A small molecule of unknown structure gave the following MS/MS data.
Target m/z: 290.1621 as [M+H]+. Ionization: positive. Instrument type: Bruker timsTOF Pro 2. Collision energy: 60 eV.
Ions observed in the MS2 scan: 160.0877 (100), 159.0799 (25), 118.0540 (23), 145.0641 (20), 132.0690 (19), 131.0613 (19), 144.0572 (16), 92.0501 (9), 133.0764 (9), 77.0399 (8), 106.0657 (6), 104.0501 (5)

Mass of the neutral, [M+H]+ basis: 290.1621 - 1.0073 = 289.1548 Da
Candidates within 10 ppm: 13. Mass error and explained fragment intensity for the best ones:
C11H20FN5O3 -0.7 ppm, 25%
C12H24N3O3P -2.4 ppm, 25%
C14H19N5O2 +3.3 ppm, 100%
C9H17F2N9 -9.2 ppm, 48%
Fragment-based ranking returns C14H19N5O2; error = +3.3 ppm, RDBE = 8.
Explained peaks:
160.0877 C9H10N3+, loss of C5H10N2O2
144.0572 C8H6N3+, loss of C6H14N2O2
131.0613 C8H7N2+, loss of C6H13N3O2
92.0501 C6H6N+, loss of C8H14N4O2
Assigned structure Cc1nn(C)c2ncc(CN3CCOC(C(N)=O)C3)cc12; molecular formula C14H19N5O2.
